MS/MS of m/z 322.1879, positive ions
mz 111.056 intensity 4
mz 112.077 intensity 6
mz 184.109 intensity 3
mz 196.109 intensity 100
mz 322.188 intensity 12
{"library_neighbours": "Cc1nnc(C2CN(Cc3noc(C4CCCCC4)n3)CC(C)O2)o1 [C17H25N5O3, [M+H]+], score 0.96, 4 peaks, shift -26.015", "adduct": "[M+H]+", "formula": "C15H23N5O3", "groups": "tertiary amine; morpholine", "smiles": "Cc1nnc(C2CN(Cc3noc(C(C)(C)C)n3)CC(C)O2)o1", "instrument": "Bruker timsTOF Pro 2", "collision_energy": "20 eV", "ccs": "176.1"}
